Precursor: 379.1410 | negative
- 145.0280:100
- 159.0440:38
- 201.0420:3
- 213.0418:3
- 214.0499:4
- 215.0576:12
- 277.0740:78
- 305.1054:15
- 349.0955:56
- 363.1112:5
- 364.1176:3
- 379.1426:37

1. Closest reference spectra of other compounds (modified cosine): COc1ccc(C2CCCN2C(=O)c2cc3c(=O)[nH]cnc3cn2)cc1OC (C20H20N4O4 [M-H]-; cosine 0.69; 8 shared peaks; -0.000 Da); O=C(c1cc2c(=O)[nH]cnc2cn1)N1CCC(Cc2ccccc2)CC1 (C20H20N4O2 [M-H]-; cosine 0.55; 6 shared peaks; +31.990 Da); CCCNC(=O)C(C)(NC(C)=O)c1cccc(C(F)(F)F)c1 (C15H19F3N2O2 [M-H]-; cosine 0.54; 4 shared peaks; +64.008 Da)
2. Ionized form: [M-H]-
3. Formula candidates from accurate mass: C20H20N4O4 (-0.5 ppm), C10H26F2N6O3S2 (+1.8 ppm), C15H23F3N4O2S (-2.9 ppm); 105 CHNOPSFCl formulas within 10 ppm
4. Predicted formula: C20H20N4O4
5. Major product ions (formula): 349.0955 C18H13N4O4-; 277.0740 C15H9N4O2-; 145.0280 C9H5O2-
6. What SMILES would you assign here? COc1ccc(OC)c(C2CCCN2C(=O)c2cc3c(=O)[nH]cnc3cn2)c1
7. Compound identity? 6-[2-(2,5-dimethoxyphenyl)pyrrolidine-1-carbonyl]-3H,4H-pyrido[3,4-d]pyrimidin-4-one
8. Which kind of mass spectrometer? Bruker timsTOF Pro 2
9. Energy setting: 40 eV
10. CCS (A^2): 187.9
